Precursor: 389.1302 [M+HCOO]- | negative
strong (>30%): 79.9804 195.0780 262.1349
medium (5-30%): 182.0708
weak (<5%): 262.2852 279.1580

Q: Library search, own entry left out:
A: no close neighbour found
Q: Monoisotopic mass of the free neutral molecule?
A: 344.1307
Q: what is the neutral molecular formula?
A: C17H20N4O2S
Q: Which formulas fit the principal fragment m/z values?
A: 262.1349 C17H16N3-; 182.0708 C11H8N3-; 79.9804 H2NO2S-
Q: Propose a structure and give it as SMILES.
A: Cc1cccc2c(N3CCC(CS(N)(=O)=O)CC3)c(C#N)cnc12
Q: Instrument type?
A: Bruker timsTOF Pro 2
Q: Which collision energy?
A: 40 eV
Q: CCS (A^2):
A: 191.1
